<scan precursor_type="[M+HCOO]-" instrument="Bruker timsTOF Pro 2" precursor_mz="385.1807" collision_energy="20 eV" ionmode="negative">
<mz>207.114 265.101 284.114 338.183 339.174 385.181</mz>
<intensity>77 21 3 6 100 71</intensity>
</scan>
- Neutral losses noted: CH2O2 (formic acid from the adduct) to 339.174
- So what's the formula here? C17H28N2O3S
- Calc. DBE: 5
- Groups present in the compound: urea; benzene ring
- Compound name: 1-[1-(3-ethoxyphenyl)ethyl]-3-[2-(2-methylpropane-2-sulfinyl)ethyl]urea
- Compound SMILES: CCOc1cccc(C(C)NC(=O)NCCS(=O)C(C)(C)C)c1
